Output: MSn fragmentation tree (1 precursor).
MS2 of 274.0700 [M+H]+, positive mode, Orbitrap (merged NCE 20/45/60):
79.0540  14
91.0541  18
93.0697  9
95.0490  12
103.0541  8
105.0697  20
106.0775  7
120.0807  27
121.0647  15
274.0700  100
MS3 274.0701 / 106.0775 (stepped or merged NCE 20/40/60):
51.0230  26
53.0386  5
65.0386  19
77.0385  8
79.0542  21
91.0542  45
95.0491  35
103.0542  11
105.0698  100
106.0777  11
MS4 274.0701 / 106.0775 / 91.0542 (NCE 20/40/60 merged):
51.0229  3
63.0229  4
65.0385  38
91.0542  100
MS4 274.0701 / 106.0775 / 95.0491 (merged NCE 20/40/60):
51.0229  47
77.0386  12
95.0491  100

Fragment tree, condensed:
C15H13FNOS+, minus C7H3FNOS gives C8H10+, minus CH3 gives C7H7+
Determine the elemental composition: C15H12FNOS. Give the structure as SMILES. Cc1ccc(C)c(-n2sc3cc(F)ccc3c2=O)c1.
